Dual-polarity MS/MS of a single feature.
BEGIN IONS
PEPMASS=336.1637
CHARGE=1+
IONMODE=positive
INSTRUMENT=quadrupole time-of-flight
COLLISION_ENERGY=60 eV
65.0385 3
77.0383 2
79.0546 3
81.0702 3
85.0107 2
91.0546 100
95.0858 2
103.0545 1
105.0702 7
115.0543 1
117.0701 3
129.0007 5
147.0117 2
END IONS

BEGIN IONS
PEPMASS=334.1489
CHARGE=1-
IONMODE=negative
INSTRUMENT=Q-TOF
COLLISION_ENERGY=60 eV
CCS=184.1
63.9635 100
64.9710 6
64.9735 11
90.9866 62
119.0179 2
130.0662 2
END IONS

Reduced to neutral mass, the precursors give 335.1564 from 336.1637 as [M+H]+; 335.1562 from 334.1489 as [M-H]-.
Formula: C18H25NO3S
Fragments: from the [M-H]- precursor, 90.9866 C2H3O2S-; 64.9710 HO2S-; 63.9635 O2S-
Smiles: O=C(NC1CCCCC1Cc1ccccc1)C1CCS(=O)(=O)C1
